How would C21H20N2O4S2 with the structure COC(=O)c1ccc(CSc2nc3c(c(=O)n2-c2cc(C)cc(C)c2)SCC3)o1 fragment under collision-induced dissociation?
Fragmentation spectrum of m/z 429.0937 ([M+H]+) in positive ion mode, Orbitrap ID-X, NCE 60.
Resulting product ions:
(51.023,6)|(68.025,5)|(79.017,45)|(81.033,4)|(83.049,17)|(111.044,98)|(139.039,100)|(145.019,4)|(232.079,3)|(289.047,3)
